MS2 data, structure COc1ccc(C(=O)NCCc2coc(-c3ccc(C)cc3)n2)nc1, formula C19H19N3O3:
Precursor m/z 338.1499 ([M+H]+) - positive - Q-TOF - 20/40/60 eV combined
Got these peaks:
Major: 118.066, 186.092
Moderate: 69.034, 108.045, 136.040, 158.097, 338.150
Minor: 91.054, 93.021, 105.070, 119.049, 131.086, 153.066, 174.092, 320.139
